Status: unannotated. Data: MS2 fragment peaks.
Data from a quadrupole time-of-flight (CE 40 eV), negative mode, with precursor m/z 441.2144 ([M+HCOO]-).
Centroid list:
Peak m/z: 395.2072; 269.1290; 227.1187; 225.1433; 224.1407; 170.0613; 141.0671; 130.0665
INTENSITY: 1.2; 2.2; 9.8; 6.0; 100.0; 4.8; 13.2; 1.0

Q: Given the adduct [M+HCOO]-, what is the neutral mass? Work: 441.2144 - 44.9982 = 396.2162 Da.
Formula: C22H28N4O3, +0.1 ppm, RDBE 11 (one of 63 candidates at 10 ppm).
Consistent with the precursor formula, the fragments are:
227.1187 C14H15N2O-, loss of C9H14N2O4
224.1407 C11H18N3O2-, loss of C12H11NO3
170.0613 C11H8NO-, loss of C12H21N3O4
141.0671 C6H9N2O2-, loss of C17H20N2O3
Assigned: N-cyclopropyl-2-(3-methyl-1H-indol-1-yl)-N-(2-{[(2S)-1-methyl-5-oxopyrrolidin-2-yl]formamido}ethyl)acetamide / C22H28N4O3 / N(CCN(C(=O)Cn1cc(C)c2ccccc21)C1CC1)C(=O)C1CCC(=O)N1C
